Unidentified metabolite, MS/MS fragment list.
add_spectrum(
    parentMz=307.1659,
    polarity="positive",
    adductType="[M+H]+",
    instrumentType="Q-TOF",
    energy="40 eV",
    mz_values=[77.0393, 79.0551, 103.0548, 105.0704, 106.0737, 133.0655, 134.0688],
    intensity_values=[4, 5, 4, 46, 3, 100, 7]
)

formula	C16H22N2O4
smiles	Cc1ccc(C(=O)N2CC(O)C(N(C)CC(=O)O)C2)cc1C
